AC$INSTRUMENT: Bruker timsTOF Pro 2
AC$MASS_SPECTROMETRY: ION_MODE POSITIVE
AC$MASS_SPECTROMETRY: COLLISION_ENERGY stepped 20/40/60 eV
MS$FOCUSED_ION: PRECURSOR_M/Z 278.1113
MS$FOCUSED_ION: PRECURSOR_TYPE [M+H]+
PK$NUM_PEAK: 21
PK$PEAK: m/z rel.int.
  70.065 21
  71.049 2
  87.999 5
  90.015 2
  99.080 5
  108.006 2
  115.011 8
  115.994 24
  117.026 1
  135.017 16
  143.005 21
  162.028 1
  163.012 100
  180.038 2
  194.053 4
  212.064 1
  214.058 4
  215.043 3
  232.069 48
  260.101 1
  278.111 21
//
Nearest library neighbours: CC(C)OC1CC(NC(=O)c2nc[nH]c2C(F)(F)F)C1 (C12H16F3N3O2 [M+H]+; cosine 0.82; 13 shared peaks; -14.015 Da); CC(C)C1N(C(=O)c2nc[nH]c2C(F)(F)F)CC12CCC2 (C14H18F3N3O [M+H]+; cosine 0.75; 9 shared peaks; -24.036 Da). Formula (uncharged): C11H14F3N3O2. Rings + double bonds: 5. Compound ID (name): N-[(1s,3s)-3-ethoxycyclobutyl]-5-(trifluoromethyl)-1H-imidazole-4-carboxamide. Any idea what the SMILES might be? CCOC1CC(NC(=O)c2nc[nH]c2C(F)(F)F)C1.
